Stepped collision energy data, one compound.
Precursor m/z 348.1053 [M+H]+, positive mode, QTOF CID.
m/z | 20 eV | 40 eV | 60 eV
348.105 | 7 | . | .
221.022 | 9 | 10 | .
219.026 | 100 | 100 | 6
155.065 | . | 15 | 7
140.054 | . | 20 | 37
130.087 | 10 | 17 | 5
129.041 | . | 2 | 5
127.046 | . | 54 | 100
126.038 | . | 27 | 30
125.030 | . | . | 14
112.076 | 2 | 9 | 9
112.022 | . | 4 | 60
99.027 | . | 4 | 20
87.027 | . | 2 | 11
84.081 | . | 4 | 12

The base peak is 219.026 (C7H11N2O2S2+) when the collision energy is low and 127.046 (C6H9NS+) when it is high.
{"fragments": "219.026 C7H11N2O2S2+, 155.065 C7H11N2S+, 140.054 C7H10NS+, 130.087 C6H12NO2+, 127.046 C6H9NS+, 126.038 C6H8NS+, 125.030 C6H7NS+, 112.022 C5H6NS+", "formula": "C13H21N3O4S2", "smiles": "CCc1cnc(CCNS(=O)(=O)N2CCC(C(=O)O)CC2)s1"}
